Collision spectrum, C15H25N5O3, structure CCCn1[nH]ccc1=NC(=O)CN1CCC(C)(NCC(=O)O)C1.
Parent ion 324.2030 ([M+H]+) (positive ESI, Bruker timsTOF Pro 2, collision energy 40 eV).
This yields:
69.0701 4 C5H9+
83.0730 2 C5H9N+
84.0806 5 C5H10N+
96.0810 100 C6H10N+
98.0965 26 C6H12N+
110.0355 2 C4H4N3O+
124.0760 13 C7H10NO+
124.1125 5
128.0710 11 C6H10NO2+
138.1027 4 C7H12N3+
142.0868 3 C7H12NO2+
142.1233 5
150.0785 6
152.0824 4 C7H10N3O+
167.0831 3 C8H11N2O2+
171.1131 4 C8H15N2O2+
200.0489 27
226.0643 8
244.0758 43
249.1713 4 C13H21N4O+
CCS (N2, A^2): 180.5
